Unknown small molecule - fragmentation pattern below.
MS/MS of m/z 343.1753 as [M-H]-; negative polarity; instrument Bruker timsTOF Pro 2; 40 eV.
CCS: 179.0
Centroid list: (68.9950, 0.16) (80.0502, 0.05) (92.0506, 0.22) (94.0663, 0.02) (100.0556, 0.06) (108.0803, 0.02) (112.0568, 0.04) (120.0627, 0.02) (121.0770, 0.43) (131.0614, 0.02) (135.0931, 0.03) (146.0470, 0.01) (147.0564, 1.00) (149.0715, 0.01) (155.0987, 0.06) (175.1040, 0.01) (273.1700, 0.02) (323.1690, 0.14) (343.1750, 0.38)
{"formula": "C16H23F3N4O", "smiles": "Cc1cc(NC(=O)N2CCN(CC(F)(F)F)CC(C)C2)c(C)cn1", "name": "N-(2,5-dimethylpyridin-4-yl)-6-methyl-4-(2,2,2-trifluoroethyl)-1,4-diazepane-1-carboxamide"}
